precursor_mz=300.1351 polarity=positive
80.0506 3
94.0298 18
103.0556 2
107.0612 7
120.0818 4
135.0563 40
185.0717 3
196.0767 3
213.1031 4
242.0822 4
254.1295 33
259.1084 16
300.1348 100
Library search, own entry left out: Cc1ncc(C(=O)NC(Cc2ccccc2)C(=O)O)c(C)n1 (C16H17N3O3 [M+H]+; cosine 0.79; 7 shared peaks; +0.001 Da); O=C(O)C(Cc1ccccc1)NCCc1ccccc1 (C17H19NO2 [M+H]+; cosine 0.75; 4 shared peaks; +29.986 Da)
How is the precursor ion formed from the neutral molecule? [M+H]+
Possible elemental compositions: C9H23ClN5O2P (+0.1 ppm), C16H17N3O3 (+2.8 ppm), C15H22ClNO3 (-3.3 ppm), C9H22FN5OS2 (+9.5 ppm); 30 CHNOPSFCl formulas within 10 ppm
Predicted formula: C16H17N3O3
Parent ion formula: C16H18N3O3+
Top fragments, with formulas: 254.1295 C15H16N3O+; 135.0563 C7H7N2O+; 120.0818 C8H10N+; 107.0612 C6H7N2+
Proposed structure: Cc1nc(C)ncc1C(=O)Nc1ccc(C(C)C(=O)O)cc1
What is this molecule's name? 2-[4-(2,4-dimethylpyrimidine-5-amido)phenyl]propanoic acid
MS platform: Bruker timsTOF Pro 2
CE: stepped 20/40/60 eV
CCS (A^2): 163.9
